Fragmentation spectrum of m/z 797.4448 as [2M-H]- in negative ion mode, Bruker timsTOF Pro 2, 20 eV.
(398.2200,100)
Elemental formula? C21H29N5O3.
